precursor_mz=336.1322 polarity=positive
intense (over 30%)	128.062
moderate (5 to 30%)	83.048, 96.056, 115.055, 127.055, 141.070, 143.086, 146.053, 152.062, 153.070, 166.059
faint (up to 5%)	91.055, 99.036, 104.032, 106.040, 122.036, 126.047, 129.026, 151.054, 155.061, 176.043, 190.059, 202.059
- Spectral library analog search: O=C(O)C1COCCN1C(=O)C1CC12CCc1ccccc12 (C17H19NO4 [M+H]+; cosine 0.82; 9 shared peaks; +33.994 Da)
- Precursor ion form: [M+H]+
- Proposed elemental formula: C17H16F3N3O
- If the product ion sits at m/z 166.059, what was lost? C12H10O
- Proper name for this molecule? N-[1-(2,2,2-trifluoroethyl)-1H-pyrazol-3-yl]-2',3'-dihydrospiro[cyclopropane-1,1'-indene]-3-carboxamide
- Which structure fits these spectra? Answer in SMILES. O=C(Nc1ccn(CC(F)(F)F)n1)C1CC12CCc1ccccc12
- Instrument: Bruker timsTOF Pro 2
- Which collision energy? 60 eV
- Collision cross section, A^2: 176.0
